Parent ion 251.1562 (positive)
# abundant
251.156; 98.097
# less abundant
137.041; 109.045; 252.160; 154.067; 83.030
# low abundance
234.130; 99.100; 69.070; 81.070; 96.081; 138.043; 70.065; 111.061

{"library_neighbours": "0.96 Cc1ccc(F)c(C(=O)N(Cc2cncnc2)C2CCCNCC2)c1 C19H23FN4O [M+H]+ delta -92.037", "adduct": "[M+H]+", "candidate_formulas": "C11H20F2N2O2 (-1.4 ppm), C14H19FN2O (+3.1 ppm), C13H24ClFO (-4.2 ppm), C7H16F2N8 (+9.3 ppm); 8 CHNOPSFCl formulas within 10 ppm", "formula": "C14H19FN2O", "fragments": "234.130 C14H17FNO+; 154.067 C8H9FNO+; 137.041 C8H6FO+; 109.045 C7H6F+; 98.097 C6H12N+", "neutral_losses": "H3N (ammonia) to 234.130", "groups": "amide, secondary amine, benzene ring, piperidine, aryl fluoride", "smiles": "Cc1ccc(F)c(C(=O)NC2CCNCC2C)c1", "name": "2-fluoro-5-methyl-N-(3-methylpiperidin-4-yl)benzamide", "instrument": "Bruker timsTOF Pro 2", "collision_energy": "20/40/60 eV combined", "ccs": "160.4"}
